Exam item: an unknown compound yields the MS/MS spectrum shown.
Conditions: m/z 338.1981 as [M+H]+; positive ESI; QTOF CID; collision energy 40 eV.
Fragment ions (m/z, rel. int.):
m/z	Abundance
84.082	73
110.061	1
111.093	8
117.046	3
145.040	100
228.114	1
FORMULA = C19H23N5O
SMILES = CC(C)c1nccn1C1CCCN(C(=O)c2c[nH]c3ncccc23)C1
